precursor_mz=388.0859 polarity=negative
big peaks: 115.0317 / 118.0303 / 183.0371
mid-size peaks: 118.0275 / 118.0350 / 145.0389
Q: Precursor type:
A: [M+HCOO]-
Q: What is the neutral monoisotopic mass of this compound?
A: 343.0881
Q: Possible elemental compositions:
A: C16H11F2N5O2 (-1.1 ppm), C11H17N7O2S2 (-2.4 ppm), C12H20Cl2F5N (-4.7 ppm), C9H18ClN5O7 (-5.2 ppm), C10H13F4N5O4 (-7.8 ppm); 83 CHNOPSFCl formulas within 10 ppm
Q: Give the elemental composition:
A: C16H11F2N5O2
Q: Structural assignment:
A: N#Cc1ccccc1OCc1nnnn1-c1ccc(OC(F)F)cc1
Q: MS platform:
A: Bruker timsTOF Pro 2
Q: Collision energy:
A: stepped 20/40/60 eV
Q: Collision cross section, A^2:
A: 175.2
